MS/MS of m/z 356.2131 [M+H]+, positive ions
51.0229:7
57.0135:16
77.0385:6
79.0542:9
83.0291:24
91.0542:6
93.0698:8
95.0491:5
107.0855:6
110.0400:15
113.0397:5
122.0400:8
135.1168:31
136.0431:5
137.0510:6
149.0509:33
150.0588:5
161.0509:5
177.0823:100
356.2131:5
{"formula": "C21H26FN3O", "fragments": "177.0823 C10H10FN2+; 149.0509 C8H6FN2+; 135.1168 C10H15+; 93.0698 C7H9+; 79.0542 C6H7+", "rdbe": "10", "smiles": "Cn1c(CCNC(=O)C23CC4CC(CC(C4)C2)C3)nc2ccc(F)cc21", "instrument": "Orbitrap ID-X, MSn scans merged into one pseudo-MS2", "collision_energy": "stepped or merged NCE 20/40/45/60"}
